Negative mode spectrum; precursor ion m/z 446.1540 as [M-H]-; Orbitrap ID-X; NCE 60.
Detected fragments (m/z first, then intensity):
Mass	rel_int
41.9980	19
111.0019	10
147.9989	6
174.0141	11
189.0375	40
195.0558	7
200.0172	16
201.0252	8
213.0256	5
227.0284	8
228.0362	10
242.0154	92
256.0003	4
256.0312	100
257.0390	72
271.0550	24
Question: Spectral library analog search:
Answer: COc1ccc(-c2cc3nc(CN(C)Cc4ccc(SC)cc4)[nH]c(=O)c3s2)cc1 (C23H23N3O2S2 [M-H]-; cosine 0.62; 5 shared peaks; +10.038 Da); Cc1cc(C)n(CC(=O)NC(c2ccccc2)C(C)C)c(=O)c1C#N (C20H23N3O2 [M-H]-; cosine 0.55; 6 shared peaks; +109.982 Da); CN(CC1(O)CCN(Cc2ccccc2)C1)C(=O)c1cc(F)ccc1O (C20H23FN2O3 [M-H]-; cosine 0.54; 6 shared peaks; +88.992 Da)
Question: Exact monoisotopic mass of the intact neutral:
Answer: 447.1617
Question: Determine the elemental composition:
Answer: C25H25N3O3S
Question: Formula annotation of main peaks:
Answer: 271.0550 C14H11N2O2S-, 257.0390 C13H9N2O2S-, 256.0312 C13H8N2O2S-, 242.0154 C12H6N2O2S-, 41.9980 CNO-
Question: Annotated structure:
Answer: CCc1cccc(CC)c1NC(=O)Cn1cnc2scc(-c3ccc(OC)cc3)c2c1=O
